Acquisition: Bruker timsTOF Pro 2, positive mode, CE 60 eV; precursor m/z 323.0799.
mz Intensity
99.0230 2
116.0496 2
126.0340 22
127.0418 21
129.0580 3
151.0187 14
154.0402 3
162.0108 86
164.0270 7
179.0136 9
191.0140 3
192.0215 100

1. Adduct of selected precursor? [M+H]+
2. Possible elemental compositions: C15H15ClN2O4 (+1.8 ppm), C14H10N8S (-7.1 ppm), C11H19N2O5PS (-8.1 ppm); 86 CHNOPSFCl formulas within 10 ppm
3. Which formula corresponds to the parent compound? C15H15ClN2O4
4. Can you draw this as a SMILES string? CCC(NC(=O)COc1ccc(Cl)c2cccnc12)C(=O)O
5. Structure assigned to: 2-{2-[(5-chloroquinolin-8-yl)oxy]acetamido}butanoic acid
